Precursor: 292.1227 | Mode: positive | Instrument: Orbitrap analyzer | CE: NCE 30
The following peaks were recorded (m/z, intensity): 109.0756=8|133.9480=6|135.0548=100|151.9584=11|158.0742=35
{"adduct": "[M+H]+", "candidate_formulas": "C13H17N5OS (+0.1 ppm), C14H23Cl2NO (-0.8 ppm), C11H19FN3O3P (+2.1 ppm), C10H15F2N5O3 (+3.9 ppm); 14 CHNOPSFCl formulas within 5 ppm", "formula": "C13H17N5OS", "fragments": "158.0742 C6H12N3S+; 135.0548 C7H7N2O+; 109.0756 C6H9N2+", "smiles": "CC(C)(C)c1nsc(NC(=O)NCc2cccnc2)n1"}
